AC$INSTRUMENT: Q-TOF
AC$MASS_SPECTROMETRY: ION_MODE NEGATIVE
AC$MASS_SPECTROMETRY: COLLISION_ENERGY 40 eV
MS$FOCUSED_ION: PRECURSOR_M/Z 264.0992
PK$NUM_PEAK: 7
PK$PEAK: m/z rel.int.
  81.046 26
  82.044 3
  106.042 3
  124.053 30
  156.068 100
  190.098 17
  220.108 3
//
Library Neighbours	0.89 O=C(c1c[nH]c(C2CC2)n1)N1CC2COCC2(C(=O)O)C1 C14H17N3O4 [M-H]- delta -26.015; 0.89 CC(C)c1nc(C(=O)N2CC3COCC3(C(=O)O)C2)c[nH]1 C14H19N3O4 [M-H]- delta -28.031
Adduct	[M-H]-
Formula	C12H15N3O4
Smiles	Cc1[nH]cnc1C(=O)N1CC2COCC2(C(=O)O)C1
